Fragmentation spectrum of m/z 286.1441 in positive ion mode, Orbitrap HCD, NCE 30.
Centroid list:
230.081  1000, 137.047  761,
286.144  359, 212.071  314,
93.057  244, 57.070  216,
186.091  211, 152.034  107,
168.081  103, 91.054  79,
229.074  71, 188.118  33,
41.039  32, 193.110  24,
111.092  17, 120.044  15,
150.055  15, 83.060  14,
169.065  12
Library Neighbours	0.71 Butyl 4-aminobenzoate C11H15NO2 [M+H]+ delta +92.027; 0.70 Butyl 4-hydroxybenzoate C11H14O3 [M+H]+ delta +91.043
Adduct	[M+H]+
Neutral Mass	285.1365
Formula	C17H19NO3
Precursor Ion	C17H20NO3+
Smiles	CCCCNc1cc(C(=O)O)ccc1Oc1ccccc1
